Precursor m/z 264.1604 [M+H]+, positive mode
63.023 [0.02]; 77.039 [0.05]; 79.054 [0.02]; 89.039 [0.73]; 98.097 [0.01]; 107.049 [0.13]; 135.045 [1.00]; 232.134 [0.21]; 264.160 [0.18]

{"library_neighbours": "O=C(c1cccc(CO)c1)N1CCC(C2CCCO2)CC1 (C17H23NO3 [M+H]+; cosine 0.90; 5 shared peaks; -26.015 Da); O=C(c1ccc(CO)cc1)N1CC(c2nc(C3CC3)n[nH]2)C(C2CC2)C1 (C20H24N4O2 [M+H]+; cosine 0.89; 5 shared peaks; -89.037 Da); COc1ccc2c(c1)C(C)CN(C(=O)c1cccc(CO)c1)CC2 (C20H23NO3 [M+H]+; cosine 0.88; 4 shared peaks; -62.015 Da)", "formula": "C15H21NO3", "smiles": "COC1CCCN(C(=O)c2cccc(CO)c2)CC1", "instrument": "Bruker timsTOF Pro 2", "collision_energy": "20/40/60 eV combined", "ccs": "159.6"}
